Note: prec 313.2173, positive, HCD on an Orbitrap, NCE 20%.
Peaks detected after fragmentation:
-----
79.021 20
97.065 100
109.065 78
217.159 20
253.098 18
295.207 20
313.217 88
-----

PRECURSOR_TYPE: [M+H]+
Based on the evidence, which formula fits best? C21H28O2
Detected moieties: ketone, steroid-type tetracycle
Tentative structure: CC(=O)C1=CCC2C3CCC4=CC(=O)CCC4(C)C3CCC12C
Name: 16-Dehydroprogesterone
